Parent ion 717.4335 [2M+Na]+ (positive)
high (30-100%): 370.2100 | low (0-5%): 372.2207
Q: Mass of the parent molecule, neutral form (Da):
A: 347.2209
Q: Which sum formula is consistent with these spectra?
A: C19H29N3O3
Q: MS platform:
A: Bruker timsTOF Pro 2
Q: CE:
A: 20/40/60 eV combined
Q: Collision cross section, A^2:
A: 255.9
